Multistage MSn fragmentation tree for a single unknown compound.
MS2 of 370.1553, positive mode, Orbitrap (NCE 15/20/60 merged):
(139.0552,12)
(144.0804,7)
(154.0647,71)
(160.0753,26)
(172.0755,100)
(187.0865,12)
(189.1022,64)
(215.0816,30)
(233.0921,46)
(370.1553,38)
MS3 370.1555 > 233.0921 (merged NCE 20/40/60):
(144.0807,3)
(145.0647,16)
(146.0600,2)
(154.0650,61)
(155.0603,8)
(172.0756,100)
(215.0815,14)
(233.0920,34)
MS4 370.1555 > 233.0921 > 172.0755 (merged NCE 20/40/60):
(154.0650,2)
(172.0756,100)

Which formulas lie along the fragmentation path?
C20H21FN3O3+ -(C8H8FN)-> C12H13N2O3+ -(CH3NO2)-> C11H10NO+
adduct: [M+H]+
formula: C20H20FN3O3
smiles: c1cccc2c1C1(CCN(C(=O)NCc3cc(F)cc(OC)c3)C1)C(=O)N2
